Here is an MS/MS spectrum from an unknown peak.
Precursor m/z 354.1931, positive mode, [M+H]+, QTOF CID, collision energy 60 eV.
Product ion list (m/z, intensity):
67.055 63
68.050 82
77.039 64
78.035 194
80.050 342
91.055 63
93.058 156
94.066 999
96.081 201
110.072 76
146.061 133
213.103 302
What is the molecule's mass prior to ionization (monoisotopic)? 353.1852
Parent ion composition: C19H24N5O2+
Assigned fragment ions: 213.103 C13H13N2O+; 94.066 C6H8N+; 80.050 C5H6N+
Peak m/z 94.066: C6H8N+
If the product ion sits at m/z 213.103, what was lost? C6H11N3O
Are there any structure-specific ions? 77.039 = phenyl
Which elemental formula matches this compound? C19H23N5O2
Double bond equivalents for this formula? 11
Functional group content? methoxy; tertiary amine; nitrile; benzene ring; pyrrolidine
Tentative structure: COC1CC(c2nnc3n2CCC3)N(CCOc2ccccc2C#N)C1
